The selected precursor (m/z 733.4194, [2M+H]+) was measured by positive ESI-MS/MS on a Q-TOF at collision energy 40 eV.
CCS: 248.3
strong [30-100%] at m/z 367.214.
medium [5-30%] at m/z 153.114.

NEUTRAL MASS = 366.2056
FORMULA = C21H26N4O2
SMILES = CC1(C)CC2(CC2C(=O)NCc2nnc3n2CCCC3)c2ccccc2O1
